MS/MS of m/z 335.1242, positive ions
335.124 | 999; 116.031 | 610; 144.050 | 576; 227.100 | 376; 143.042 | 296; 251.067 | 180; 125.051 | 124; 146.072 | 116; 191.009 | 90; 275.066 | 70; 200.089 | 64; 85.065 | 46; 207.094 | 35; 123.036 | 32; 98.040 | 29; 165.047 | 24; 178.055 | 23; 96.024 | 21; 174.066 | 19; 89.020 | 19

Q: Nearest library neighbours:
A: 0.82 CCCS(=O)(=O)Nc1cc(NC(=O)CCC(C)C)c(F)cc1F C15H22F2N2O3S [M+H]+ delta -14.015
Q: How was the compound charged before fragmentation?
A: [M+H]+
Q: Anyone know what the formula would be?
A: C14H20F2N2O3S
Q: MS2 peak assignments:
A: 275.066 C11H13F2N2O2S+, 251.067 C9H13F2N2O2S+, 227.100 C11H13F2N2O+, 200.089 C10H12F2NO+, 191.009 C6H5F2N2OS+, 143.042 C6H5F2N2+, 125.051 C6H6FN2+, 85.065 C5H9O+
Q: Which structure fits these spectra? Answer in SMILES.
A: CCCCC(=O)Nc1cc(NS(=O)(=O)CCC)c(F)cc1F
Q: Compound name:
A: N-[2,4-difluoro-5-(propane-1-sulfonamido)phenyl]pentanamide
Q: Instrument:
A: Bruker timsTOF Pro 2
Q: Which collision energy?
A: 20/40/60 eV combined
Q: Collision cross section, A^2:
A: 176.0
